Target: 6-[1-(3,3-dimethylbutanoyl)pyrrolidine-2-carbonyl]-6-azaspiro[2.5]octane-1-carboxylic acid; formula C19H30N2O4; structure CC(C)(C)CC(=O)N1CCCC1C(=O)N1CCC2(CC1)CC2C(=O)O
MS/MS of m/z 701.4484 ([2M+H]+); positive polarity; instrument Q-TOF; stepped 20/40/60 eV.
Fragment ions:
strong, 30-100%: 168.1393 [C10H18NO+]	196.1342 [C11H18NO2+]	351.2289 [C19H31N2O4+] | medium, 5-30%: 70.0667 [C4H8N+] | weak, 0-5%: 253.1555 [C13H21N2O3+]
Ion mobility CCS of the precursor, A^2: 258.8
